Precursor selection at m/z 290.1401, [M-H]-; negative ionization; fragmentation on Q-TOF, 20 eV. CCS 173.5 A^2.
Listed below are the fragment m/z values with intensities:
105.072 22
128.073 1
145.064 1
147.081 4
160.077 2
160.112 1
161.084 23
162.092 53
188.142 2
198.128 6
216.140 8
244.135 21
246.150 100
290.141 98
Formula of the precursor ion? C16H20NO4-. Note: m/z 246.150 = C15H20NO2-. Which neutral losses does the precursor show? CO2 (carbon dioxide) to 246.150, CH2O2 (formic acid (or H2O + CO)) to 244.135. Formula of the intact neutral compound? C16H21NO4. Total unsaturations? 7. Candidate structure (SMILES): O=C(c1cc(C)ccc1C)N(CC(=O)O)C1CCOCC1.
